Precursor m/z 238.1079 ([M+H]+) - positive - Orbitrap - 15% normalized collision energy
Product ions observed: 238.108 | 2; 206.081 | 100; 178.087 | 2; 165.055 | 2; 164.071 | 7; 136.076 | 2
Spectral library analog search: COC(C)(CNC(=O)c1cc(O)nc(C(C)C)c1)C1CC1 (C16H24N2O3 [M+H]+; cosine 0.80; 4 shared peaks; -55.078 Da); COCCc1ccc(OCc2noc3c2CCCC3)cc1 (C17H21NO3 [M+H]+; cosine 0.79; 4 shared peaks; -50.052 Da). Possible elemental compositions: C12H15NO4 (+2.2 ppm), C9H16FNO5 (-2.6 ppm), C10H17F2NOS (+3.1 ppm), C13H11N5 (-3.5 ppm). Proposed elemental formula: C12H15NO4. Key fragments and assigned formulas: 206.081 C11H12NO3+, 164.071 C9H10NO2+. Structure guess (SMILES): CCOc1cc(NC(C)=O)ccc1C(=O)OC. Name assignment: Ethopabate.
